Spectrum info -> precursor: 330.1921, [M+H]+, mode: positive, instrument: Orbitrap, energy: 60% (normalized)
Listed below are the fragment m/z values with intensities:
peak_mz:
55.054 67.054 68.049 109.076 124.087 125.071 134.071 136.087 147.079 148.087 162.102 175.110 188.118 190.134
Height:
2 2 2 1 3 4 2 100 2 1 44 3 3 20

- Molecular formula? C17H23N5O2
- Structure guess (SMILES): CCc1cnc(N2CCC(N3CC(=O)N(C4CC4)C3=O)CC2)nc1
